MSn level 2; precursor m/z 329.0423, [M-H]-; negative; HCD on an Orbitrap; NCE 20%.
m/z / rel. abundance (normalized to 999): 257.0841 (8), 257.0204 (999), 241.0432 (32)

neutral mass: 330.0497
formula: C16H14N2O2S2
smiles: Cc1ccc(-c2csc3ncnc(SCCC(=O)O)c23)cc1
name: TTP 22
